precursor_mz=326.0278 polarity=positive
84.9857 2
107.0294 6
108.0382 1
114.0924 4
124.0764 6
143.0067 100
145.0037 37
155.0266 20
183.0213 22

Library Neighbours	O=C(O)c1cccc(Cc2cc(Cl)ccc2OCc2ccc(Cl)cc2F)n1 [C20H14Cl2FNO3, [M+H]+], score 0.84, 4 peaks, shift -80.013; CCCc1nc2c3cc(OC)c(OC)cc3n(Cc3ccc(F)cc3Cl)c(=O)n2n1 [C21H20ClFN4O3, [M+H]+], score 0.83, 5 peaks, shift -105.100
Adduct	[M+H]+
Neutral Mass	325.0200
Formula	C12H9ClFN5OS
Fragments	183.0213 C5H5N5OS+; 107.0294 C7H4F+
Rdbe	10
Smiles	Cc1nn2c(SCc3cc(Cl)ccc3F)nnc2nc1O
Instrument	Bruker timsTOF Pro 2
Collision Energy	40 eV
Ccs	168.2
